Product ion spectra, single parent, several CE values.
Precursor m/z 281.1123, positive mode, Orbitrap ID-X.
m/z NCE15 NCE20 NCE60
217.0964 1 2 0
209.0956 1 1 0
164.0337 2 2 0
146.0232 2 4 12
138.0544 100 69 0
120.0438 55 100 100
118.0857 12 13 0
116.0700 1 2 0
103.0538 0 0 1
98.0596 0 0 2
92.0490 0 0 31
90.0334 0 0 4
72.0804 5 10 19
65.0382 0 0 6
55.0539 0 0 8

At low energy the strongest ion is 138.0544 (C7H8NO2+), but at high energy 120.0438 (C7H6NO+) outgrows it.
Question: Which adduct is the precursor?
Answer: [M+H]+
Question: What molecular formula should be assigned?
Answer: C13H16N2O5
Question: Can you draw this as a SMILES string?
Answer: c1ccc(C(=O)O)c(NC(=O)NC(C(=O)O)C(C)C)c1
